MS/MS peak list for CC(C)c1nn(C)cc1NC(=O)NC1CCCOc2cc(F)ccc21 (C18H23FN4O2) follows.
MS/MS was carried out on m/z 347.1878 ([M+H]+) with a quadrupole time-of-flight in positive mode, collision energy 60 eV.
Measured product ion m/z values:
**Dominant, 30-100%** 109.0452 [C7H6F+] / 124.0509 [C5H6N3O+]
**Intermediate, 5-30%** 69.0455 [C3H5N2+] / 81.0457 / 96.0562 [C4H6N3+] / 97.0414 / 125.0403 [C7H6FO+] / 166.0979 [C8H12N3O+]
**Minor, 0-5%** 107.0245 [C5H3N2O+] / 109.0767 / 115.0549 / 117.0702 [C9H9+] / 123.0919 [C7H11N2+] / 137.0766 [C9H10F+] / 150.0662 [C7H8N3O+] / 165.0713 [C10H10FO+]
